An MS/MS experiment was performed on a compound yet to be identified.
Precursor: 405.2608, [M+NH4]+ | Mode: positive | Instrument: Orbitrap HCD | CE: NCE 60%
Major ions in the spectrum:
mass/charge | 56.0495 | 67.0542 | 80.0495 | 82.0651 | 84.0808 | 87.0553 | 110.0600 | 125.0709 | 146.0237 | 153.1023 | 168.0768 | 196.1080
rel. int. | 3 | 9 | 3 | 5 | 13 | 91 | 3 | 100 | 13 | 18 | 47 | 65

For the [M+NH4]+ case the neutral comes to 405.2608 - 18.0338 = 387.2270 Da.
Neutral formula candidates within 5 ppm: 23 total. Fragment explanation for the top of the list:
C20H29N5O3 -0.2 ppm, 100%
C15H30ClN9O +2.0 ppm, 100%
C14H30N9O2P +2.5 ppm, 97%
C17H30FN5O4 -3.1 ppm, 97%
C18H34N3O4P -4.4 ppm, 97%
Equal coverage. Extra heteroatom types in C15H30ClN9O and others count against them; C20H29N5O3 stands (-0.2 ppm, RDBE 9).
Subformula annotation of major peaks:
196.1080 C9H14N3O2+, loss of C11H19N3O
168.0768 C7H10N3O2+, loss of C13H23N3O
153.1023 C8H13N2O+, loss of C12H20N4O2
146.0237 C8H4NO2+, loss of C12H29N5O
125.0709 C6H9N2O+, loss of C14H24N4O2
87.0553 C3H7N2O+, loss of C17H26N4O2
84.0808 C5H10N+, loss of C15H23N5O3; tetrahydropyridinium (piperidine type)
82.0651 C5H8N+, loss of C15H25N5O3
67.0542 C5H7+, loss of C15H26N6O3
Assign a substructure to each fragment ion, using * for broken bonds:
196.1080 *C(=O)N1CCC(N2CCNC2=O)CC1
153.1023 *CCC(CC*)N1CCNC1=O
146.0237 *C(=O)Nc1cccc(C(*)=O)c1
87.0553 *N1CCNC1=O
With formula C20H29N5O3, the structure that explains the spectrum is N1(C2CCN(C(=O)Nc3cccc(C(=O)NC(C)(C)C)c3)CC2)CCNC1=O.
Alternative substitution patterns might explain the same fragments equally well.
